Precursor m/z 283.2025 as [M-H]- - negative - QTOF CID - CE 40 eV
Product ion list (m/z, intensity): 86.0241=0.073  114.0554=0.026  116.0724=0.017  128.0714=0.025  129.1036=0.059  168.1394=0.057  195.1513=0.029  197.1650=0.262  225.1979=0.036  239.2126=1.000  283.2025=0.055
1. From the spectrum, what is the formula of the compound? C15H28N2O3
2. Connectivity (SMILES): CCCN(CC(=O)O)CC(=O)NC1CCCC(C)C1C
